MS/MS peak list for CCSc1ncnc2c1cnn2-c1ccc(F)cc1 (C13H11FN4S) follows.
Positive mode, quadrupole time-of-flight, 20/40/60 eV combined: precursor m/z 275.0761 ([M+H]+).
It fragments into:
95.0294 (21), 107.0294 (9), 132.0249 (7), 134.0404 (16), 159.0357 (19), 166.0126 (6), 186.0468 (23), 203.0079 (34), 213.0577 (9), 220.0346 (12), 247.0454 (48), 275.0768 (100)
Collision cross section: 159.6
